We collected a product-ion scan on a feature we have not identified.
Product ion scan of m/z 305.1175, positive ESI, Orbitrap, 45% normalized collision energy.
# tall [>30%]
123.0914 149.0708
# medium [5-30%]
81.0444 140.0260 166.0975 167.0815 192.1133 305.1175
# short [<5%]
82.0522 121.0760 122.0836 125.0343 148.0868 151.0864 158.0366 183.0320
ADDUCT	[M+H]+
FORMULA	C15H17ClN4O
SMILES	CC(NC(=O)c1cnc2n1CCCC2)c1ccc(Cl)cn1
